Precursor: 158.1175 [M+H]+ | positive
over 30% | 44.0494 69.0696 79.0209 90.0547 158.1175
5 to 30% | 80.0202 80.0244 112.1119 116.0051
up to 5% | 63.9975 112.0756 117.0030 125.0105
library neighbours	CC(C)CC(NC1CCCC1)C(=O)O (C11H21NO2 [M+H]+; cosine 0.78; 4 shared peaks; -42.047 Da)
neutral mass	157.1103
formula	C8H15NO2
smiles	CC(NC1CCCC1)C(=O)O
instrument	Orbitrap ID-X
collision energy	NCE 20
